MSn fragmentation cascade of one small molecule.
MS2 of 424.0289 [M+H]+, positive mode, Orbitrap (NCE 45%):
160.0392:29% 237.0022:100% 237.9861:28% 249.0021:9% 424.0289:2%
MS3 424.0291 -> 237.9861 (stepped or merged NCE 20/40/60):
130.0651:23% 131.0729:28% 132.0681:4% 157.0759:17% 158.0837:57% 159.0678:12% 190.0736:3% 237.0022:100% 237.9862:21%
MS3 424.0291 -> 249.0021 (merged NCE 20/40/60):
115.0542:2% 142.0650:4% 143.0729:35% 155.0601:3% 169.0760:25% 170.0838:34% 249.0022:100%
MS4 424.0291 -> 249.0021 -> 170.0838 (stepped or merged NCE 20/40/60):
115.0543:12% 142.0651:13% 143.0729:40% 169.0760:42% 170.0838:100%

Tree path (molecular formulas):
C20H15BrN3O3+ -(C9H5NO3)-> C11H10BrN2+ -(Br)-> C11H10N2+
1. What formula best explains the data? C20H14BrN3O3
2. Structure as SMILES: Cc1cc(NC(=O)CN2C(=O)c3ccccc3C2=O)c2cc(Br)ccc2n1
